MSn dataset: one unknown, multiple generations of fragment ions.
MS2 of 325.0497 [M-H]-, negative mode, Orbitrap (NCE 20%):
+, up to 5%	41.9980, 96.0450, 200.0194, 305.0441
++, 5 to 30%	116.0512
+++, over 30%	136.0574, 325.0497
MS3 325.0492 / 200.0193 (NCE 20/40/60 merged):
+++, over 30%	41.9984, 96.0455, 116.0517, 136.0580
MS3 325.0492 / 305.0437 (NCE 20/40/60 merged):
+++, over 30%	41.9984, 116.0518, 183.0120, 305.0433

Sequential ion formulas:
C11H15F2N2O3S2-, minus C6H7NS gives C5H8F2NO3S-
C11H15F2N2O3S2-, minus FH gives C11H14FN2O3S2-
Q: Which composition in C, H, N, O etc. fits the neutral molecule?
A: C11H16F2N2O3S2
Q: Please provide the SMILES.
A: Cc1ncsc1CCS(=O)(=O)NC(=O)C(C)C(C)(F)F
